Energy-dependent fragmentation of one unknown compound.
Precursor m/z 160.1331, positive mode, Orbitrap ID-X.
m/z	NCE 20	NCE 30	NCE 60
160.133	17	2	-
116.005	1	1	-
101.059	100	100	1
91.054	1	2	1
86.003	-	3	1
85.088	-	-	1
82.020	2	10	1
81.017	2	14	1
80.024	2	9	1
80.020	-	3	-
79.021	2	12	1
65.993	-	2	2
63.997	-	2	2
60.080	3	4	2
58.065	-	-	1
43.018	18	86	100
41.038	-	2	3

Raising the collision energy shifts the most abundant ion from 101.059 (C5H9O2+) to 43.018 (C2H3O+).
Adduct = [M]+
Formula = C8H18NO2+
Smiles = CC(C[N+](C)(C)C)OC(C)=O
Name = CAS-62-51-1
